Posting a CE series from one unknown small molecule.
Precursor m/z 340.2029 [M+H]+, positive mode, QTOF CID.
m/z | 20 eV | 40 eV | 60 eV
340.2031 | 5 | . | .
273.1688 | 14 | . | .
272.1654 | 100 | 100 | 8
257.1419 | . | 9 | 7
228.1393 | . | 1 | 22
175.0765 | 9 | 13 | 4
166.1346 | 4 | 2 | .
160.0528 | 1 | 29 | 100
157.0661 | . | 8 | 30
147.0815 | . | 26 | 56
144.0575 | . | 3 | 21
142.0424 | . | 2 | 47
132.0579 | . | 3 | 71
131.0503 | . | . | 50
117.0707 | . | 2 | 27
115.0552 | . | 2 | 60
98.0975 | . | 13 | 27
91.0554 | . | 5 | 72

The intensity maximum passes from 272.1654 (C17H22NO2+) at low energy to 160.0528 (C8H6N3O+) at high energy.
{"formula": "C20H25N3O2", "smiles": "COc1ccc(C2CC2C(=O)N2CCCCC2Cn2cccn2)cc1", "name": "1-[2-(4-methoxyphenyl)cyclopropanecarbonyl]-2-[(1H-pyrazol-1-yl)methyl]piperidine"}
